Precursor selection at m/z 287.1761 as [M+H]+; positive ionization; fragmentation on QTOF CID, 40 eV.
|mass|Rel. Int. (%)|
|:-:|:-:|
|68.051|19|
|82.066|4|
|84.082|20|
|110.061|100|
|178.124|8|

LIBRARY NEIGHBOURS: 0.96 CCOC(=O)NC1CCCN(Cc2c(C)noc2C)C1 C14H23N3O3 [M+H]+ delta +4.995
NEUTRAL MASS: 286.1681
FORMULA: C17H22N2O2
PRECURSOR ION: C17H23N2O2+
SMILES: Cc1noc(C)c1CN1CCC(Oc2ccccc2)CC1
